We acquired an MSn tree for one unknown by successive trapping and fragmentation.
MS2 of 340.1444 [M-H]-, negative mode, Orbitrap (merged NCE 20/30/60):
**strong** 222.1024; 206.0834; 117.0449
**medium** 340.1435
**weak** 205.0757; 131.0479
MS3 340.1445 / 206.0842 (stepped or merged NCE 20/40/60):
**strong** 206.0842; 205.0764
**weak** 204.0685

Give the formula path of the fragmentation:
C22H18N3O-, minus C8H8NO gives C14H10N2-
Elemental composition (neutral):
C22H19N3O
Which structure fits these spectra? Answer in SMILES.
O=C(Cc1ccccc1)NC(c1ccccc1)c1nc2ccccc2[nH]1
